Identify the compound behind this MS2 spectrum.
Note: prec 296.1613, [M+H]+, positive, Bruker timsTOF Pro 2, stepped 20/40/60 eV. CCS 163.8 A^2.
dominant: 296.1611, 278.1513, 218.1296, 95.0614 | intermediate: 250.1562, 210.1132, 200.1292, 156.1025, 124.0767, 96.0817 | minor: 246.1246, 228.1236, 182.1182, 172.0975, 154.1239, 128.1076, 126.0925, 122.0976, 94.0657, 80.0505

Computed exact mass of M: 295.1532. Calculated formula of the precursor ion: C14H22N3O4+. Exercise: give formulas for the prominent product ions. 278.1513 C14H20N3O3+, 218.1296 C12H16N3O+, 95.0614 C5H7N2+. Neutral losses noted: H2O (water) to 278.1513. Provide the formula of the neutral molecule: C14H21N3O4. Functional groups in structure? carboxylic acid, amide, methoxy, piperidine, pyrazole. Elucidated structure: COCC1(C(=O)O)CCCN(C(=O)C(C)n2cccn2)C1.
